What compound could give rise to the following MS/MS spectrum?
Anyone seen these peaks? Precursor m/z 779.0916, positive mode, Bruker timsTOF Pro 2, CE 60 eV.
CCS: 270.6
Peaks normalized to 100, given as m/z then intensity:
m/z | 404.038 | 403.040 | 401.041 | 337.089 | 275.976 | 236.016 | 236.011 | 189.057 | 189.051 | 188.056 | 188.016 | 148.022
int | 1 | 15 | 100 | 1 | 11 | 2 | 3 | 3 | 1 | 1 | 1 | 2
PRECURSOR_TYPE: [2M+Na]+. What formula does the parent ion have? C34H30F2N4NaO6S4+. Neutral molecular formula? C17H15FN2O3S2. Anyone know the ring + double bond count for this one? 11. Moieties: amide; sulfone; benzene ring; thiazole; aryl fluoride. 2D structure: O=C(CS(=O)(=O)Cc1nc2ccccc2s1)NCc1ccc(F)cc1.
